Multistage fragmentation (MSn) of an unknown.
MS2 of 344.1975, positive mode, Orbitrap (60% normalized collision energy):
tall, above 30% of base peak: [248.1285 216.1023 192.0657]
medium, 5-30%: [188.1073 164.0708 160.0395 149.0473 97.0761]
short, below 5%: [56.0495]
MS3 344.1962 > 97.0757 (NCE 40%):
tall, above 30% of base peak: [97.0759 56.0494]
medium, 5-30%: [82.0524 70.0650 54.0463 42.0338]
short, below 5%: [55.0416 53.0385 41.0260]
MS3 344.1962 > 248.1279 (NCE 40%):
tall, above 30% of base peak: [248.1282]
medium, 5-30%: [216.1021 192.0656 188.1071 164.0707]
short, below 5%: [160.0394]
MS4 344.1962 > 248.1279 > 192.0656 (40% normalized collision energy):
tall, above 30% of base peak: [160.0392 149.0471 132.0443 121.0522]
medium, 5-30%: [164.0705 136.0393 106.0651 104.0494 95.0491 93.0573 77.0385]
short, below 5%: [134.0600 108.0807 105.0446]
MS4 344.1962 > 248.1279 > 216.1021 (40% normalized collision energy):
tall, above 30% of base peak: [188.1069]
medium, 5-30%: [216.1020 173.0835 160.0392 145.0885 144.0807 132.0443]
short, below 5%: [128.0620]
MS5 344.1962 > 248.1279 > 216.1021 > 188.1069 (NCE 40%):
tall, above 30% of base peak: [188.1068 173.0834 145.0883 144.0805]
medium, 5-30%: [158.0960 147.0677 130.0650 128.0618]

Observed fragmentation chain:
C19H26N3O3+ -(C14H17NO3)-> C5H9N2+
C19H26N3O3+ -(C5H8N2)-> C14H18NO3+ -(C4H8)-> C10H10NO3+
C19H26N3O3+ -(C5H8N2)-> C14H18NO3+ -(CH4O)-> C13H14NO2+ -(CO)-> C12H14NO+
- What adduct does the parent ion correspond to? [M+H]+
- Which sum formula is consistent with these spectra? C19H25N3O3
- Structure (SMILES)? COC(=O)C1=C(C)NC2=C(C(=O)CC(C)(C)C2)C1c1cnn(C)c1C
